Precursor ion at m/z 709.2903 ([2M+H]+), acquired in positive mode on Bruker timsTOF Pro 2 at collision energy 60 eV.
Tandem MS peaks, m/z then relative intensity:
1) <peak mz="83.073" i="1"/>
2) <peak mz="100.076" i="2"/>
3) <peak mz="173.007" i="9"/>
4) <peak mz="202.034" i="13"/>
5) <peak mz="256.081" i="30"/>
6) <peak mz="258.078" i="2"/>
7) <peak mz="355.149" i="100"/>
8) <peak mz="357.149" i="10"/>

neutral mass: 354.1413
formula: C17H23FN2O3S
smiles: Cc1cccc(F)c1S(=O)(=O)N1CCCC(N2CCCCC2=O)C1
name: 1'-(2-fluoro-6-methylbenzenesulfonyl)-[1,3'-bipiperidin]-2-one
